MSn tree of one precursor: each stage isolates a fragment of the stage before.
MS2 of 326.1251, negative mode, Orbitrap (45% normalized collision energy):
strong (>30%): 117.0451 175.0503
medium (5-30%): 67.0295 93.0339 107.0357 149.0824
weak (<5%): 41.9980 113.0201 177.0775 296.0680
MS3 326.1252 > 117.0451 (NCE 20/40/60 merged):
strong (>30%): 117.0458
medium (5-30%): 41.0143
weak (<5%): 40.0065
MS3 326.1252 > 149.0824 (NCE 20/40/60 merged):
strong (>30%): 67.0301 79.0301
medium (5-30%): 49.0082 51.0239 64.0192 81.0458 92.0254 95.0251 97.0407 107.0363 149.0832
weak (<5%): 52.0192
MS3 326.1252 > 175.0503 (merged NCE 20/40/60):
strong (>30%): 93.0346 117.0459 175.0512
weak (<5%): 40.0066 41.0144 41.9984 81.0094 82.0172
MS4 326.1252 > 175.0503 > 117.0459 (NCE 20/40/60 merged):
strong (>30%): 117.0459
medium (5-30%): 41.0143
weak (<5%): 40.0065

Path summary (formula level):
C16H16N5O3- -(C9H7NO3)-> C7H9N4-
- PRECURSOR_TYPE: [M-H]-
- Molecular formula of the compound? C16H17N5O3
- Proposed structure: N(C(=O)COc1ccccc1)c1nnc(-c2ccnn2C(C)C)o1
